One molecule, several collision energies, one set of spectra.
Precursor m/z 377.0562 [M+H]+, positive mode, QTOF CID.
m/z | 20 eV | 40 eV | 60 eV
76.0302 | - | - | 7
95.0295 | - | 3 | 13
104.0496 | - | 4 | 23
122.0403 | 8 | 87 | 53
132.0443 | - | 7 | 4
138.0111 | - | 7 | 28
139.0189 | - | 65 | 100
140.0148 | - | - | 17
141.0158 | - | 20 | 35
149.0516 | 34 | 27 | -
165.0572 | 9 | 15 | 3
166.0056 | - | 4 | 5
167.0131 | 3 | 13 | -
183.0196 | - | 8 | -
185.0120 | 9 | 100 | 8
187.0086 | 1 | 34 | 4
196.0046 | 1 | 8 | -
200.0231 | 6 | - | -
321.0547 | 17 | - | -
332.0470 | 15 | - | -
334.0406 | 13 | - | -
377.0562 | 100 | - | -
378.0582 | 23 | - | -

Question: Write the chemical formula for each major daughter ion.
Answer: 165.0572 C7H6FN4+; 95.0295 C6H4F+
Question: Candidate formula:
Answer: C15H10ClFN6O3
Question: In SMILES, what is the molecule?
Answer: O=C(Cn1nnc(-c2ccc(F)cc2)n1)Nc1ccc([N+](=O)[O-])cc1Cl
